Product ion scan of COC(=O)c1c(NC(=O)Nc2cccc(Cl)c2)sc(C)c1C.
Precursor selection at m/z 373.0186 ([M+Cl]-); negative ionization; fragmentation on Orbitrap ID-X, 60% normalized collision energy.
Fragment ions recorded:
MAJOR (>30%):
152.018
MODERATE (5-30%):
118.030	124.023	126.012
MINOR (<5%):
125.007
